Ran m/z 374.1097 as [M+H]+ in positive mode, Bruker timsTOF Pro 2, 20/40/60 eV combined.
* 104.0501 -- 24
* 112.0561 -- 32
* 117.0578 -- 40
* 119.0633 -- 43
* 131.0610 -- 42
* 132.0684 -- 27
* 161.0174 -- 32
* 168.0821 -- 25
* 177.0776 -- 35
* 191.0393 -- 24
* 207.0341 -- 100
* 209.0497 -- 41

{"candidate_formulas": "C18H25Cl2NOS (-2.6 ppm), C17H16FN5O2S (+4.2 ppm), C12H17ClFN9S (+6.4 ppm), C16H21Cl2F4N (+9.9 ppm); 117 CHNOPSFCl formulas within 10 ppm", "formula": "C17H16FN5O2S", "precursor_ion": "C17H17FN5O2S+", "fragments": "209.0497 C8H9N4OS+; 168.0821 C9H11FNO+; 112.0561 C6H7FN+", "groups": "amide; benzene ring; aryl fluoride", "smiles": "CC(C(=O)Nc1ccccc1F)S(=O)Cc1nnnn1-c1ccccc1"}
